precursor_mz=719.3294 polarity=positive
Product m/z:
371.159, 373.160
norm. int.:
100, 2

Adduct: [2M+Na]+
Neutral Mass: 348.1699
Formula: C19H20N6O
Fragments: 371.159 C19H20N6NaO+
Instrument: Bruker timsTOF Pro 2
Collision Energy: 60 eV
Ccs: 248.4
